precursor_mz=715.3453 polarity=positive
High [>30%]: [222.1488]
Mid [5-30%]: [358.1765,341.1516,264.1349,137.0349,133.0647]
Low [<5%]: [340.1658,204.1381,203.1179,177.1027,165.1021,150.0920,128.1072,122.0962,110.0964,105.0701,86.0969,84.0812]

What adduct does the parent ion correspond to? [2M+H]+
Formula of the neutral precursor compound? C19H23N3O4
Annotate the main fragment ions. 358.1765 C19H24N3O4+; 264.1349 C13H18N3O3+; 222.1488 C13H20NO2+; 137.0349 C6H5N2O2+; 133.0647 C9H9O+
Connectivity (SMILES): CC1(C)CN(C(=O)c2cc(C(N)=O)c[nH]2)CC(COc2ccccc2)O1
Instrument: Bruker timsTOF Pro 2
Collision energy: 60 eV
CCS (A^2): 265.2
